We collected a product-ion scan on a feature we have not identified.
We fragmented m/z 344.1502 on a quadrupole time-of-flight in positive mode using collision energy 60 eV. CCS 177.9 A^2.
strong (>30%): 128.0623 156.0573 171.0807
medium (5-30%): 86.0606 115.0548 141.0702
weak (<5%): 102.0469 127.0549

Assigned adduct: [M+H]+. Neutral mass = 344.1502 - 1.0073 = 343.1429 Da.
Formula: C19H21NO5, +2.8 ppm, RDBE 10 (one of 50 candidates at 10 ppm).
Fragment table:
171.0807 C12H11O+, loss of C7H11NO4
156.0573 C11H8O+, loss of C8H14NO4
141.0702 C11H9+, loss of C8H13NO5
128.0623 C10H8+, loss of C9H14NO5
115.0548 C9H7+, loss of C10H15NO5
86.0606 C4H8NO+, loss of C15H14O4
Bond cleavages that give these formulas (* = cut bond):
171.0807 *Cc1cccc2ccc(OC)cc12
156.0573 *c1cccc2ccc(OC)cc12
141.0702 *Cc1cccc2ccc(*)cc12
128.0623 *c1ccc2cccc(*)c2c1
Best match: COC(=O)C1CN(C(=O)Cc2cccc3ccc(OC)cc23)CCO1 [C19H21NO5]
